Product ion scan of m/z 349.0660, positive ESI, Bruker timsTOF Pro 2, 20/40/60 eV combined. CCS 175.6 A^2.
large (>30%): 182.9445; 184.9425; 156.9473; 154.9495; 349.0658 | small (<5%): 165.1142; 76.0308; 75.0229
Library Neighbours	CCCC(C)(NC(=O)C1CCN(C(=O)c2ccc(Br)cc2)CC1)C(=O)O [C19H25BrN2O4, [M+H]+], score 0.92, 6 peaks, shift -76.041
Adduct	[M+H]+
Formula	C15H17BrN4O
Fragments	182.9445 C7H4BrO+; 165.1142 C8H13N4+; 154.9495 C6H4Br+
Smiles	Cc1nc(C2CCN(C(=O)c3ccc(Br)cc3)CC2)n[nH]1
Name	1-(4-bromobenzoyl)-4-(5-methyl-1H-1,2,4-triazol-3-yl)piperidine
